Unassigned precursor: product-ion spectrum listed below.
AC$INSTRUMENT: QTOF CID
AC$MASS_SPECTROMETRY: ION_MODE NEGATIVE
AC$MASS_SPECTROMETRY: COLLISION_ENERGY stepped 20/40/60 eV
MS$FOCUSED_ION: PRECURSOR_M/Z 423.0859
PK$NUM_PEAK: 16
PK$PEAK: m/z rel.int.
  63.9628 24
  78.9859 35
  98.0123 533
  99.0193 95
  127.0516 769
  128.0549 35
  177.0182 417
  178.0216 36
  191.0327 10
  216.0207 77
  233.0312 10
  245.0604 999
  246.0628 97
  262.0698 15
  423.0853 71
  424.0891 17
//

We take [M-H]-, so the intact neutral weighs 423.0859 + 1.0073 = 424.0932 Da.
Mass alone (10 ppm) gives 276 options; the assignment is C19H21FN2O4S2, error +1.2 ppm, RDBE 10.
My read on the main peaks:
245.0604 C9H13N2O4S-, loss of C10H7FS
216.0207 C7H8N2O4S-, loss of C12H12FS
177.0182 C10H6FS-, loss of C9H14N2O4S
127.0516 C5H7N2O2-, loss of C14H13FO2S2
78.9859 CH3O2S-, loss of C18H17FN2O2S
Each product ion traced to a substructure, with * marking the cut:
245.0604 *C(=O)N(CC)CC(=O)NC1CCS(=O)(=O)C1
216.0207 *C(=O)N(*)CC(=O)NC1CCS(=O)(=O)C1
177.0182 *c1ccc(-c2ccc(F)cc2)s1
127.0516 *NC(=O)CN(CC)C(*)=O
Assigned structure CCN(CC(=O)NC1CCS(=O)(=O)C1)C(=O)c1ccc(-c2ccc(F)cc2)s1; molecular formula C19H21FN2O4S2.
Chiral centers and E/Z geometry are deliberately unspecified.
